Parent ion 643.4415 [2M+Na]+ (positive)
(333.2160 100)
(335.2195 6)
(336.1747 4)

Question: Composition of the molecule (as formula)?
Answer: C17H30N2O3
Question: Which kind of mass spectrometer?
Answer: Bruker timsTOF Pro 2
Question: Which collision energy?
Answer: 60 eV
Question: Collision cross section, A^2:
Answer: 264.6
